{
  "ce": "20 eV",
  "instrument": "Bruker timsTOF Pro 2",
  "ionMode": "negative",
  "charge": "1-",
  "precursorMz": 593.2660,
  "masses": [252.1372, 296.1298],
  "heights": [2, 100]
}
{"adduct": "[2M-H]-", "formula": "C18H19NO3", "fragments": "296.1298 C18H18NO3-", "smiles": "Cc1cccc(CCC(=O)NCc2cccc(C(=O)O)c2)c1", "name": "3-{[3-(3-methylphenyl)propanamido]methyl}benzoic acid"}
